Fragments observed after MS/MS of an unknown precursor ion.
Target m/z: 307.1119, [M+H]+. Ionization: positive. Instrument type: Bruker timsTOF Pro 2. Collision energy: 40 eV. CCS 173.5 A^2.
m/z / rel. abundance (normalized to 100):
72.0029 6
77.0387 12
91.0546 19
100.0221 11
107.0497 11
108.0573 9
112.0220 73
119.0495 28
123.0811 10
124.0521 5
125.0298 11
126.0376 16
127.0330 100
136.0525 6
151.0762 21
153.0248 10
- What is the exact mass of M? 306.1038
- Precursor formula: C15H19N2O3S+
- What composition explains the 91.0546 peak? C7H7+
- Which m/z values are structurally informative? 77.0387 = phenyl
- Write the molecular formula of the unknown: C15H18N2O3S
- Which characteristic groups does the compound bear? amide, methoxy, benzene ring, thiazole
- Structure, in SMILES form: COc1ccc(OC(C)C(=O)NCc2nc(C)cs2)cc1
